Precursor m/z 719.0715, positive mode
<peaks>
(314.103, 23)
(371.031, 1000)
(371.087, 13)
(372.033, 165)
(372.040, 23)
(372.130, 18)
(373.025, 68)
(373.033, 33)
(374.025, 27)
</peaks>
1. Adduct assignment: [2M+Na]+
2. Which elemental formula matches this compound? C13H14F2N2O3S2
3. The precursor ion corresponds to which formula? C26H28F4N4NaO6S4+
4. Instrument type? Bruker timsTOF Pro 2
5. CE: 40 eV
6. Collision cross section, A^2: 236.7
